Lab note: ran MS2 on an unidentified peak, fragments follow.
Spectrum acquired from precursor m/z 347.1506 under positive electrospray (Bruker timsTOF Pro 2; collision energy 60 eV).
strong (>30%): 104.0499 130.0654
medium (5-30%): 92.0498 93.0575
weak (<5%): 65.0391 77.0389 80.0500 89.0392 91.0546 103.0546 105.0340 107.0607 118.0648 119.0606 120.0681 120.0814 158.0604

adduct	[M+H]+
formula	C20H18N4O2
smiles	Cc1nc(-c2ccccc2)oc1C(=O)N(CCC#N)Cc1cccnc1
